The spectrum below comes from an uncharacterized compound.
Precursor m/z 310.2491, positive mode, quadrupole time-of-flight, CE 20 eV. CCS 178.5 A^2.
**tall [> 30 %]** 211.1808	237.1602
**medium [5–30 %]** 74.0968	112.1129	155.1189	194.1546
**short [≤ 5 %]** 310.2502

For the [M+H]+ case the neutral comes to 310.2491 - 1.0073 = 309.2418 Da.
Considering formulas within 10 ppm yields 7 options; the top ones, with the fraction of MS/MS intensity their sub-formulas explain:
C17H31N3O2 +0.6 ppm, 100%
C10H31N9S -1.6 ppm, 43%
C10H28FN9O +5.6 ppm, 96%
C13H27N9 +9.3 ppm, 96%
C17H31N3O2 explains m/z 155.1189 as C8H15N2O+, a fragment for which C13H27N9 has no subformula.
Formula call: C17H31N3O2 | +0.6 ppm | RDBE 4
Going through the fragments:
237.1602 C13H21N2O2+, loss of C4H11N
211.1808 C12H23N2O+, loss of C5H9NO
194.1546 C12H20NO+, loss of C5H12N2O
155.1189 C8H15N2O+, loss of C9H17NO
112.1129 C7H14N+, loss of C10H18N2O2
74.0968 C4H12N+, loss of C13H20N2O2
Substructures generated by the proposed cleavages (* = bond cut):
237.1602 *C(=O)NC(C)C1CCCN(C(=O)C2CCC2)C1
211.1808 *NC(C)C1CCCN(C(=O)C2CCC2)C1
194.1546 *C(C)C1CCCN(C(=O)C2CCC2)C1
112.1129 *C(C)C1CCCN(*)C1
Our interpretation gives 3-tert-butyl-1-[1-(1-cyclobutanecarbonylpiperidin-3-yl)ethyl]urea (C17H31N3O2): CC(NC(=O)NC(C)(C)C)C1CCCN(C(=O)C2CCC2)C1
